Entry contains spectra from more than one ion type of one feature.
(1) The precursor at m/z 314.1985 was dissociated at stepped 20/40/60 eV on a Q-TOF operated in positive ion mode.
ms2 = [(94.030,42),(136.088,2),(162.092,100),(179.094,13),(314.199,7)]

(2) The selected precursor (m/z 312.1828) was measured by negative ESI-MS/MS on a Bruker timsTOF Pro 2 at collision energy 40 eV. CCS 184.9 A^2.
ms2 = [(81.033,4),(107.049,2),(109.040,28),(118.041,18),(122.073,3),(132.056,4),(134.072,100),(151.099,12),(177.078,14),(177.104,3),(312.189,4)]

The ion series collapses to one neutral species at 313.1912 from 314.1985 as [M+H]+; 313.1901 from 312.1828 as [M-H]-.
Which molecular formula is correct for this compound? C17H23N5O
Annotated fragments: from the [M-H]- precursor, 177.078 C8H9N4O-, 151.099 C7H11N4-, 134.072 C7H8N3-, 118.041 C6H4N3-, 109.040 C5H5N2O-
In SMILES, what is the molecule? O=C(c1cccn1C1CCCC1)N1CCCCC1c1nc[nH]n1
Any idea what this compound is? 1-(1-cyclopentyl-1H-pyrrole-2-carbonyl)-2-(1H-1,2,4-triazol-3-yl)piperidine
